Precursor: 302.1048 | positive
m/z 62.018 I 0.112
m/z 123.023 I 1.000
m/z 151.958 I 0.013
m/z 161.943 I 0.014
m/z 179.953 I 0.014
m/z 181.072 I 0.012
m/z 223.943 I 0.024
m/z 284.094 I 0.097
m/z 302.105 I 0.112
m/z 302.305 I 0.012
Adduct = [M+H]+
Candidate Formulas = C14H12FN5O2 (+0.1 ppm), C11H13F2N5O3 (-3.7 ppm), C17H11N5O (+3.9 ppm), C9H12F5N5O (+4.4 ppm), C13H16FNO6 (+4.5 ppm); 16 CHNOPSFCl formulas within 5 ppm
Formula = C14H12FN5O2
Fragments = 284.094 C14H11FN5O+
Neutral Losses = H2O (water) to 284.094
Smiles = Cc1nc2nc(NC(=O)c3ccccc3F)[nH]n2c(=O)c1C
Name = 2-fluoro-N-(7-hydroxy-5,6-dimethyl[1,2,4]triazolo[1,5-a]pyrimidin-2-yl)benzamide
Instrument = Orbitrap ID-X
Collision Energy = 30% (normalized)
